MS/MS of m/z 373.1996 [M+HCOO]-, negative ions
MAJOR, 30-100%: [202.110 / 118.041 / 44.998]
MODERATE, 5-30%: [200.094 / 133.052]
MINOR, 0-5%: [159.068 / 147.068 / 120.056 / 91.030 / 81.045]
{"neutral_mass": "328.2012", "formula": "C17H24N6O", "smiles": "CC1CCCC1NC(=O)N1CCC(Nc2ccc3nccn3n2)C1", "instrument": "Orbitrap ID-X", "collision_energy": "NCE 60"}
